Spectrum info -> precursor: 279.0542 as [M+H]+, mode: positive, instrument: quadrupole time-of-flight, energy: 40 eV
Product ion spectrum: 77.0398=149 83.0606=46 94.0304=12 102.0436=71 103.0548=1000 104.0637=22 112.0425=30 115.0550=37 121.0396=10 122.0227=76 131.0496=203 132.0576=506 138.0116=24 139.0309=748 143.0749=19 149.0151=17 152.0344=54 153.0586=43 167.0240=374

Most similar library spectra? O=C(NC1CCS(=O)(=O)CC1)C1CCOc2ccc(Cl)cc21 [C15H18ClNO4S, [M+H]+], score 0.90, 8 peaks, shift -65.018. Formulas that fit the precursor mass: C12H3FN8 (+1.6 ppm), C9H4F2N8O (-2.5 ppm), C13H11ClN2O3 (+4.0 ppm), C8H16F2O4S2 (+4.0 ppm); 52 CHNOPSFCl formulas within 10 ppm. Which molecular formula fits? C13H11ClN2O3. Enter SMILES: O=C(Nc1cnoc1)C1COc2ccc(Cl)cc2C1.
